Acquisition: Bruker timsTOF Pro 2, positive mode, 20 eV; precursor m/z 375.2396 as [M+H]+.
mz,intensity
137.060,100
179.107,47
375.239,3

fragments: 179.107 C11H15O2+, 137.060 C8H9O2+
formula: C20H30N4O3
groups: methoxy, tertiary amine, benzene ring, piperazine
smiles: CCc1nc(CN2CCN(Cc3ccc(OC(C)C)c(OC)c3)CC2)no1
